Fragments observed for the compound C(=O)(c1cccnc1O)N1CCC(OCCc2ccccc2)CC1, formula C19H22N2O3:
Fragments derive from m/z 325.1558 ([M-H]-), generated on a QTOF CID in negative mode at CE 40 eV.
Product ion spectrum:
peak_mz: [203.0829,91.0551,94.0297,325.1549,137.0354,185.0708,121.0162,221.0920,93.0218,107.0372,163.0498,176.0734]
relInt: [100,35,31,16,10,10,7,7,4,3,3,3]
assignment: ["C11H11N2O2-","C7H7-","C5H4NO-","C19H21N2O3-","C6H5N2O2-","C11H9N2O-","C6H3NO2-","C11H13N2O3-","C5H3NO-","C6H5NO-","C8H7N2O2-",null]
CCS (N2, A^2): 186.6
